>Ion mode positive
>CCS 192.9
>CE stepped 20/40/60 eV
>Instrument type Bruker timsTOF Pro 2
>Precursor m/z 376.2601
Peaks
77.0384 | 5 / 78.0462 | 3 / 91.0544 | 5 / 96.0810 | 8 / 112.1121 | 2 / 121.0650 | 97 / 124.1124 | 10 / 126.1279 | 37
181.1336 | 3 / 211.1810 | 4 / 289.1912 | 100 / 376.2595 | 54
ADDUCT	[M+H]+
FORMULA	C21H33N3O3
NAME	N-[(4-methoxyphenyl)methyl]-2-{4-[2-(morpholin-4-yl)ethyl]piperidin-1-yl}acetamide
SMILES	COc1ccc(CNC(=O)CN2CCC(CCN3CCOCC3)CC2)cc1
